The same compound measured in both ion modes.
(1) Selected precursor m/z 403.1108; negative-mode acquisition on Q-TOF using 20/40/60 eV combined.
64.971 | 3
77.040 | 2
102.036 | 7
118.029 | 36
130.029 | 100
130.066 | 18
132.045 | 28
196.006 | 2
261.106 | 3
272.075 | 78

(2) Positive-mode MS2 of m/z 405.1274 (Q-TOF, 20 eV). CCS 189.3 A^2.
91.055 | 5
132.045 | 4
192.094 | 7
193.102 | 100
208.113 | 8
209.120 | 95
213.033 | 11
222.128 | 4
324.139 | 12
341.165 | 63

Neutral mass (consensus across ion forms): 404.1181 from 403.1108 as [M-H]-, 404.1201 from 405.1274 as [M+H]+
FORMULA: C23H20N2O3S
FRAGMENTS: from the [M+H]+ precursor, 208.113 C15H14N+; 193.102 C15H13+; 192.094 C15H12+; 132.045 C8H6NO+; 91.055 C7H7+
SMILES: O=S(=O)(Cc1noc2ccccc12)N1CCc2ccccc2C1c1ccccc1
